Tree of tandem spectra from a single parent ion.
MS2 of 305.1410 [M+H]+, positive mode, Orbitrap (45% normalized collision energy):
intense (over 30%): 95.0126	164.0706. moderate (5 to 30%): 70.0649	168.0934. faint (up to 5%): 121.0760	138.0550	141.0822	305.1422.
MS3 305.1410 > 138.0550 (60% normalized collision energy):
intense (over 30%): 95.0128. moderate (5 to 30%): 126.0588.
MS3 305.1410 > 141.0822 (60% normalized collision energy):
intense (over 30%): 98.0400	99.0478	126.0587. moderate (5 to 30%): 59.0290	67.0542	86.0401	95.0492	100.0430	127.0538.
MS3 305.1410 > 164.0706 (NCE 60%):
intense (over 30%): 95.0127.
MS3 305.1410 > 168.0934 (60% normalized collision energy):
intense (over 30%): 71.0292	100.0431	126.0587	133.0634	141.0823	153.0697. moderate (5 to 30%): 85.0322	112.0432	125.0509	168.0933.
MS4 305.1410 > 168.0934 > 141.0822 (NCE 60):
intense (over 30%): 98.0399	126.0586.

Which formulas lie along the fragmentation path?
C15H18FN4O2+ -(C8H10FN3)-> C7H8NO2+
C15H18FN4O2+ -(C6H8FN3)-> C9H10NO2+
C15H18FN4O2+ -(C7H7NO2)-> C8H11FN3+ -(CHN)-> C7H10FN2+
Question: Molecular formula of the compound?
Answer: C15H17FN4O2
Question: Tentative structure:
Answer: CCc1ncnc(N2CCN(C(=O)c3ccco3)CC2)c1F
